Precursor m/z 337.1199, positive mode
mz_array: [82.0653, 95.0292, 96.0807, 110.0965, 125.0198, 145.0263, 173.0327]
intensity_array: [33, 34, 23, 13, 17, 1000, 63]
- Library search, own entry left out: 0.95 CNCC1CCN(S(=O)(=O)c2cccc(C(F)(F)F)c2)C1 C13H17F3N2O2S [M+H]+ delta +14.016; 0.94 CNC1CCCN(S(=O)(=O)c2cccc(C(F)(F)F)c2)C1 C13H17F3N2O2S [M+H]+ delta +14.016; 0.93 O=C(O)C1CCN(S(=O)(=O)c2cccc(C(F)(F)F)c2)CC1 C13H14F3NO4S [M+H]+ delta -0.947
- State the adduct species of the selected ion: [M+H]+
- Formulas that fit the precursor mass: C22H15F3 (+0.1 ppm), C14H19F3N2O2S (+2.1 ppm), C9H15ClF2N10 (-3.4 ppm), C14H17ClN6O2 (+7.4 ppm), C20H17FN2S (+8.9 ppm); 79 CHNOPSFCl formulas within 10 ppm
- Neutral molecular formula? C14H19F3N2O2S
- Assign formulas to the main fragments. 145.0263 C7H4F3+; 82.0653 C5H8N+
- Write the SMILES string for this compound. CC(N)C1CCCN(S(=O)(=O)c2ccc(C(F)(F)F)cc2)C1
- Which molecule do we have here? 1-{1-[4-(trifluoromethyl)benzenesulfonyl]piperidin-3-yl}ethan-1-amine
- Instrument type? Bruker timsTOF Pro 2
- Energy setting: 60 eV
- CCS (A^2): 175.1
